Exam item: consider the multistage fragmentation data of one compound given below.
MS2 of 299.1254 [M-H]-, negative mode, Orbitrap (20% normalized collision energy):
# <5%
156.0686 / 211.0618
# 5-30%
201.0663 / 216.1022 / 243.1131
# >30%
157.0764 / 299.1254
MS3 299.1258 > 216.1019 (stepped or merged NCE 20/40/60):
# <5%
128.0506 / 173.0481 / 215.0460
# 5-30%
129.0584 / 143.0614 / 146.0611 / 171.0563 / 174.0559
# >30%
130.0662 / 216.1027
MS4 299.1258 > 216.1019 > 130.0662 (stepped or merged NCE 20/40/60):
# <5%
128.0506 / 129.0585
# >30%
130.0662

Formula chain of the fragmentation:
C14H15N6O2- -(CHN5)-> C13H14NO2- -(C4H6O2)-> C9H8N-
{"formula": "C14H16N6O2", "smiles": "n12nnnc1NC(C)=C(C(=O)OC(C)C)C2c1cccnc1"}
